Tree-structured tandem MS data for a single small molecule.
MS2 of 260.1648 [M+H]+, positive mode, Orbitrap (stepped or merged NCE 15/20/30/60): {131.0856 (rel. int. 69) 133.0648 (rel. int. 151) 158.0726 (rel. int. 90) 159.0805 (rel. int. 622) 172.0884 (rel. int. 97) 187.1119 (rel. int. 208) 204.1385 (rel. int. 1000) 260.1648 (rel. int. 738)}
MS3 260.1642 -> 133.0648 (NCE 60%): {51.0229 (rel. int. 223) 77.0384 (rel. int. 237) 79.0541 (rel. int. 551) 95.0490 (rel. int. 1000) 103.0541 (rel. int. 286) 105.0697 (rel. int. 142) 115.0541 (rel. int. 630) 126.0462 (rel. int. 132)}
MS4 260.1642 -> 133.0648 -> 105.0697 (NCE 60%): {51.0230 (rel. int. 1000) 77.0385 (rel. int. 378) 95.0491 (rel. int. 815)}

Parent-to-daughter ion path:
C16H22NO2+ -(C7H13NO)-> C9H9O+ -(CO)-> C8H9+
FORMULA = C16H21NO2
SMILES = CCC(=O)NCCC1CCc2ccc3c(c21)CCO3
NAME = Ramelteon
